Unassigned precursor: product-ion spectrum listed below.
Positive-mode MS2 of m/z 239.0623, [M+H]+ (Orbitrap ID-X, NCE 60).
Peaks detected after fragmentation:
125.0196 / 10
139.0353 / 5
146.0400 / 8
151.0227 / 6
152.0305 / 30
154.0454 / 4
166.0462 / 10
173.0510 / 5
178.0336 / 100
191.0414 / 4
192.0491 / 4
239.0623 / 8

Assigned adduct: [M+H]+. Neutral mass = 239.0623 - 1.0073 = 238.0550 Da.
We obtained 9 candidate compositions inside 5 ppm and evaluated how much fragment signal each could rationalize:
C11H8F2N2O2 -1.5 ppm, 98%
C6H9ClF2N6 +2.1 ppm, 7%
C8H15ClN2O2S +3.1 ppm, 5%
C14H7FN2O +3.3 ppm, 7%
C6H14N4O2S2 -3.3 ppm, 62%
Discriminating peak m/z 173.0510: C11H8F2N2O2 explains as C10H6FN2+; C6H14N4O2S2 has no candidate.
Formula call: C11H8F2N2O2 | -1.5 ppm | RDBE 8
Here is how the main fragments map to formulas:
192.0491 C10H6F2N2+, loss of CH3O2
191.0414 C10H5F2N2+, loss of CH4O2
178.0336 C9H4F2N2+, loss of C2H5O2
173.0510 C10H6FN2+, loss of CH3FO2
These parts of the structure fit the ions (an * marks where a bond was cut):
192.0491 *c1cc(C)n(-c2ccc(F)cc2F)n1
191.0414 *c1cc(C)n(-c2ccc(F)cc2F)n1
178.0336 *c1cc(*)n(-c2ccc(F)cc2F)n1
Pretty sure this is 1-(2,4-difluorophenyl)-5-methyl-1H-pyrazole-3-carboxylic acid, C11H8F2N2O2, SMILES Cc1cc(C(=O)O)nn1-c1ccc(F)cc1F.
